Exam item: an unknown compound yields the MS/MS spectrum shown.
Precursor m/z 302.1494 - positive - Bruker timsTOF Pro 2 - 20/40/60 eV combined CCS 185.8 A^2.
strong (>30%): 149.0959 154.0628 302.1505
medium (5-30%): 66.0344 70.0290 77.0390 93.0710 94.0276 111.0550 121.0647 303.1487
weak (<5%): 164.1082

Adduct [M+H]+ -> M = 302.1494 - 1.0073 = 301.1421 Da
Of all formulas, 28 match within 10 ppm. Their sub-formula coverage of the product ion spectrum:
C11H20ClN7O +1.1 ppm, 97%
C10H20N7O2P +1.7 ppm, 97%
C16H19N3O3 -1.7 ppm, 97%
C9H16FN9O2 +3.4 ppm, 97%
C9H19N9OS -4.0 ppm, 97%
Tie-break: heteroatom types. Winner C16H19N3O3 (-1.7 ppm, RDBE 9); runner-up C11H20ClN7O needs more element kinds.
Formulas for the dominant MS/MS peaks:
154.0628 C6H8N3O2+, loss of C10H12O
149.0959 C10H13O+, loss of C6H7N3O2
121.0647 C8H9O+, loss of C8H11N3O2
111.0550 C5H7N2O+, loss of C11H13NO2
94.0276 C5H4NO+, loss of C11H16N2O2
Possible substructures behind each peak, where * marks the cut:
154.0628 *NC(=O)c1ccc(=O)n(C)n1
149.0959 *C(C)c1ccc(OCC)cc1
121.0647 *c1ccc(OCC)cc1
111.0550 *c1ccc(=O)n(C)n1
Identified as CCOc1ccc(C(C)NC(=O)c2ccc(=O)n(C)n2)cc1 (molecular formula C16H19N3O3).
